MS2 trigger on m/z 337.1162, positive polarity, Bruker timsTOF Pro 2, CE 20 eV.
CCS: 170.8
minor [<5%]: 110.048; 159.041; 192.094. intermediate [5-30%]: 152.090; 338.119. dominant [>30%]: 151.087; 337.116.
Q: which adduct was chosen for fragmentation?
[M+H]+
Elemental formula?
C17H15F3N2O2
What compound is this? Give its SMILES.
CC1CN(C(=O)Cc2cccc(C(F)(F)F)c2)c2cccnc2O1
